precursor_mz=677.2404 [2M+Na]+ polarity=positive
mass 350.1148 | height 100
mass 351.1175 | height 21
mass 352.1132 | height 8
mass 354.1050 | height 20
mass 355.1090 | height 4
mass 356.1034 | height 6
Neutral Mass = 327.1253
Formula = C14H21N3O4S
Instrument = Bruker timsTOF Pro 2
Collision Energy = 20 eV
Ccs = 252.4
